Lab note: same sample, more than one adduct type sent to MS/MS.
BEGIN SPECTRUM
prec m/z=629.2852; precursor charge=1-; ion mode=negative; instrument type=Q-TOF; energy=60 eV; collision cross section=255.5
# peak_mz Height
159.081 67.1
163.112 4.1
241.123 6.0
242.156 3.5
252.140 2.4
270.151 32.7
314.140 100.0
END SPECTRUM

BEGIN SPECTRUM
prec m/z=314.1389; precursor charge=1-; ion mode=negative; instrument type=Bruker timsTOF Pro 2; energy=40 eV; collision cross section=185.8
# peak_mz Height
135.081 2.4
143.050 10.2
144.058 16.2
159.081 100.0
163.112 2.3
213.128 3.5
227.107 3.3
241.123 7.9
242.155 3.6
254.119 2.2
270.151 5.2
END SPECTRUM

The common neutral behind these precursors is 315.1462 from 629.2852 as [2M-H]-, 315.1462 from 314.1389 as [M-H]-.
1. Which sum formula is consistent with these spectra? C18H21NO4
2. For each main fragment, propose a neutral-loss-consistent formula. from the [M-H]- precursor, 270.151 C17H20NO2-; 241.123 C16H17O2-; 159.081 C11H11O-; 144.058 C10H8O-; 143.050 C10H7O-
3. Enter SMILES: CC(C)c1ccc2occ(C(=O)N3CCC(C(=O)O)CC3)c2c1
